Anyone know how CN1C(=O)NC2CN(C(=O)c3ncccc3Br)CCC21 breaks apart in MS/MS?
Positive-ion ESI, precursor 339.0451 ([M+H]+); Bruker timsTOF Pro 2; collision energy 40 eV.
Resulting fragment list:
155.9447 100 C5H3BrN+
173.9561 7
183.9396 38 C6H3BrNO+
259.1202 11 C13H15N4O2+
Ion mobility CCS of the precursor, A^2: 158.7
